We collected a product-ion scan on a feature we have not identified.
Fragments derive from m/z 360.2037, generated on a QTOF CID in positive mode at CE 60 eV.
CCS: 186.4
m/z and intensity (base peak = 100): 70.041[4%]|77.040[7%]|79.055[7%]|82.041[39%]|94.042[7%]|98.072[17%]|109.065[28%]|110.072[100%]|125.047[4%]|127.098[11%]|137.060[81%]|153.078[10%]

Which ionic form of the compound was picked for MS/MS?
[M+H]+
What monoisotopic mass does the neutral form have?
359.1957
What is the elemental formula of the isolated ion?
C18H26N5O3+
Fragment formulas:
153.078 C6H9N4O+; 137.060 C8H9O2+; 127.098 C5H11N4+; 110.072 C5H8N3+; 109.065 C7H9O+; 98.072 C4H8N3+; 82.041 C3H4N3+; 77.040 C6H5+
Q: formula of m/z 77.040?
C6H5+
Neutral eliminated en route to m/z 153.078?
C12H17NO2
Which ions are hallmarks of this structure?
77.040 = phenyl
Elemental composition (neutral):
C18H25N5O3
How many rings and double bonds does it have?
9
Functional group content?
methoxy, urea, benzene ring
Write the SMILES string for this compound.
CCn1ncnc1CNC(=O)N1Cc2ccc(OC)cc2OC(C)(C)C1
